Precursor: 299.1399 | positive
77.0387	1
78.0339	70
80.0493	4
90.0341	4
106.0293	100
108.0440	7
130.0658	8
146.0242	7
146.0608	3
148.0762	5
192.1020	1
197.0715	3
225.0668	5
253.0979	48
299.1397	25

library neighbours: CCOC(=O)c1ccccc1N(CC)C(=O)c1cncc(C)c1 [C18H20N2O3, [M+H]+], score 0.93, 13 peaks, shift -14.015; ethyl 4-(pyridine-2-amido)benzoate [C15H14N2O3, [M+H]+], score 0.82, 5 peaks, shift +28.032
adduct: [M+H]+
formula: C17H18N2O3
smiles: CCOC(=O)c1ccccc1N(CC)C(=O)c1cccnc1
instrument: Bruker timsTOF Pro 2
collision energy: stepped 20/40/60 eV
ccs: 169.7
